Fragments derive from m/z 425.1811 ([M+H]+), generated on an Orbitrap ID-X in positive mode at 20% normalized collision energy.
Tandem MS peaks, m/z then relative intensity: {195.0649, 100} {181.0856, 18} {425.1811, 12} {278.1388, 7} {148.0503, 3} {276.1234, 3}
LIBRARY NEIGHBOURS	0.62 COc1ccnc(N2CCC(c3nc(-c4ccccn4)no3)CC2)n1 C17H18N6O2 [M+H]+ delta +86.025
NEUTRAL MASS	424.1747
FORMULA	C22H24N4O5
PRECURSOR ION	C22H25N4O5+
